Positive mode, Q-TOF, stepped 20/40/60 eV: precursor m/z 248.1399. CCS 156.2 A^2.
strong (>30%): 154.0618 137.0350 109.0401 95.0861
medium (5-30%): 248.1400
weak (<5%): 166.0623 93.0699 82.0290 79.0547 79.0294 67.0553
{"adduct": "[M+H-H2O]+", "formula": "C13H19N3O3", "smiles": "n1cc(OC)nc(C(=O)NCC2(O)CCCCC2)c1"}
